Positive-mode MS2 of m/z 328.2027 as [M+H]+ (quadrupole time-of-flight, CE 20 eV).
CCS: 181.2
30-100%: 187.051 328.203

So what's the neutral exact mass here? 327.1947. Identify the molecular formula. C19H25N3O2. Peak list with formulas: 187.051 C10H7N2O2+. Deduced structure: Cc1ccn2c(=O)c(C(=O)N3CCCC3CC(C)(C)C)cnc2c1. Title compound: 3-[2-(2,2-dimethylpropyl)pyrrolidine-1-carbonyl]-8-methyl-4H-pyrido[1,2-a]pyrimidin-4-one.
